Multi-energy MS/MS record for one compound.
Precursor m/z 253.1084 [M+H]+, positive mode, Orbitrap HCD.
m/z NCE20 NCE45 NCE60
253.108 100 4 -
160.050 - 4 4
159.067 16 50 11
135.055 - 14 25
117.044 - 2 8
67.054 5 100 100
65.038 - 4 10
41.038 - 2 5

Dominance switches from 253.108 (C14H13N4O+) to 67.054 (C5H7+) across the collision energy range.
{"fragments": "159.067 C8H7N4+; 135.055 C7H7N2O+; 67.054 C5H7+", "formula": "C14H12N4O", "smiles": "c1(-c2noc(C3CC=CC3)n2)nccc2[nH]ccc12", "name": "5-(cyclopent-3-en-1-yl)-3-{1H-pyrrolo[3,2-c]pyridin-4-yl}-1,2,4-oxadiazole"}
